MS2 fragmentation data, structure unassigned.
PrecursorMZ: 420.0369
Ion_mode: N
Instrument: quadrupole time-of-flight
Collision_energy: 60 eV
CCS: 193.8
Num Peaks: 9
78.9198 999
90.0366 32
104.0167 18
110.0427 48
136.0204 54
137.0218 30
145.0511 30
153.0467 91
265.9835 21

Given [M-H]-, one obtains M = 420.0369 + 1.0073 = 421.0442 Da.
Allowing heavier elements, C18H17BrFN3O3 fits at +1.1 ppm (RDBE 11).
Candidate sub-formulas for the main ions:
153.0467 C7H6FN2O-, loss of C11H10BrNO2
136.0204 C7H3FNO-, loss of C11H13BrN2O2
110.0427 C6H5FN-, loss of C12H11BrN2O3
78.9198 Br-, loss of C18H16FN3O3; bromide
In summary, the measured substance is Cc1ccc(Br)cc1C(=O)N(C)CC(=O)Nc1ccc(F)c(C(N)=O)c1, of composition C18H17BrFN3O3.
